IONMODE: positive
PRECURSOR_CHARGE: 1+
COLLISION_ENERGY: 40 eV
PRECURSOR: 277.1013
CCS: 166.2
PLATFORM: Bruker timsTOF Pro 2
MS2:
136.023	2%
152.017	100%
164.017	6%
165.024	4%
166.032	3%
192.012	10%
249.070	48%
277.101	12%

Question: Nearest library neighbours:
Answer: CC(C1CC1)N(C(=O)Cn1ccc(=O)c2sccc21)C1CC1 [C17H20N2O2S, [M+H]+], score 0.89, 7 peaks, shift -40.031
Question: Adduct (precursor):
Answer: [M+H]+
Question: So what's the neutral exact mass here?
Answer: 276.0932
Question: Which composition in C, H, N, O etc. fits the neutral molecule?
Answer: C14H16N2O2S
Question: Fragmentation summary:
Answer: 249.070 C12H13N2O2S+; 192.012 C9H6NO2S+; 165.024 C8H7NOS+; 164.017 C8H6NOS+; 152.017 C7H6NOS+
Question: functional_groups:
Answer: amide, pyridine, thiophene
Question: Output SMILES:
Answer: O=C(Cn1ccc(=O)c2sccc21)NCC1CCC1
